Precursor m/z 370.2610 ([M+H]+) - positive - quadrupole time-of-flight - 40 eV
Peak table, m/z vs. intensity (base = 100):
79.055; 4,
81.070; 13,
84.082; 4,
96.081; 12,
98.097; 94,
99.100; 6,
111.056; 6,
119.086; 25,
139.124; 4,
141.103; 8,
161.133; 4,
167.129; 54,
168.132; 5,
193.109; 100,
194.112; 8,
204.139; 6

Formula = C21H31N5O
Smiles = CCc1ccc(C(C)(C)CNC(=O)N2CCCC(Cn3ccnn3)C2)cc1
